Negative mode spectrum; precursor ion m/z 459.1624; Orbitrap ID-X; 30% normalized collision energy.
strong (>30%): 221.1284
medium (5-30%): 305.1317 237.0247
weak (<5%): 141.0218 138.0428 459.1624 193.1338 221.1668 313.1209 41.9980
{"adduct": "[M-H]-", "candidate_formulas": "C23H29ClN4O2S (-0.6 ppm), C19H27F2N4O5P (+2.1 ppm), C20H29F5O4S (-2.2 ppm), C10H28ClF3N10O3S (-2.3 ppm), C28H28O4S (-2.5 ppm); 131 CHNOPSFCl formulas within 5 ppm", "formula": "C23H29ClN4O2S", "smiles": "Cc1ncc(Cl)cc1NCc1ccc(C(=O)NC(CC2CCCC2)C(=O)NC2CC2)s1"}
